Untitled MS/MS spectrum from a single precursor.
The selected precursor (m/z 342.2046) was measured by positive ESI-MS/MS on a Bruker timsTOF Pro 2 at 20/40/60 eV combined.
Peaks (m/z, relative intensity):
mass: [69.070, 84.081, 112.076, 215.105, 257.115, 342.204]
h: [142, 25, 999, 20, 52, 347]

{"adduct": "[M+H]+", "neutral_mass": "341.1964", "formula": "C17H23N7O", "groups": "aniline nitrogen, urea, piperidine, piperazine, pyrazole", "smiles": "C1CCCCN1C(=O)N1CCN(c2cncc(-n3cccn3)n2)CC1", "name": "2-[4-(piperidine-1-carbonyl)piperazin-1-yl]-6-(1H-pyrazol-1-yl)pyrazine"}
